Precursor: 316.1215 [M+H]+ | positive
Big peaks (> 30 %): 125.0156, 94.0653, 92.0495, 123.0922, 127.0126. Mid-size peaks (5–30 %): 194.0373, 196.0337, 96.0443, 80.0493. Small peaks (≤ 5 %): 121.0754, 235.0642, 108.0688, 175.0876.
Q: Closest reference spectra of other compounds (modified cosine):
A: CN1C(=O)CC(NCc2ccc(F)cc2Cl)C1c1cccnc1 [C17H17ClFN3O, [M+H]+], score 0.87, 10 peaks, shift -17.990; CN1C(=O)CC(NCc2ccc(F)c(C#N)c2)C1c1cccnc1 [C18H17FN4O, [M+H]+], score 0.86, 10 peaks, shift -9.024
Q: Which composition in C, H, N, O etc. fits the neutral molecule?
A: C17H18ClN3O
Q: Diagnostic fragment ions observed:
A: 125.0156 = chlorobenzyl
Q: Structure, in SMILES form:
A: CN1C(=O)CC(NCc2cccc(Cl)c2)C1c1cccnc1
Q: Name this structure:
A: (4R,5S)-4-{[(3-chlorophenyl)methyl]amino}-1-methyl-5-(pyridin-3-yl)pyrrolidin-2-one
Q: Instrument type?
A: Bruker timsTOF Pro 2
Q: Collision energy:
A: 40 eV
Q: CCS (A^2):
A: 169.3
